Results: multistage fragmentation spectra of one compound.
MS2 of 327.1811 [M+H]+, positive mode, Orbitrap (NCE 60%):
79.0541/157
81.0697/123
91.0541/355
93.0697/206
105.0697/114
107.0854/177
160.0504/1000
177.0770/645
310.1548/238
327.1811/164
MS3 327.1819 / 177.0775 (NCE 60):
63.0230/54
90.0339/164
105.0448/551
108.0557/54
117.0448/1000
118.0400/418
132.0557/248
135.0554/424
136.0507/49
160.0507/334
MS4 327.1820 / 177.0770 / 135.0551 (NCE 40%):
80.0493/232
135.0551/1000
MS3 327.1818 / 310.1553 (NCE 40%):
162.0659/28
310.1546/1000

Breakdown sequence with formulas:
C18H23N4O2+, minus C10H14O gives C8H9N4O+, minus CH2N2 gives C7H7N2O+
C18H23N4O2+, minus H3N gives C18H20N3O2+
1. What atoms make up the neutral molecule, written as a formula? C18H22N4O2
2. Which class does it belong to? Organoheterocyclic compounds / Pyrrolopyridines
3. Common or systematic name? Peficitinib
4. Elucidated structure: NC(=O)c1cnc2[nH]ccc2c1NC1C2CC3CC1CC(O)(C3)C2
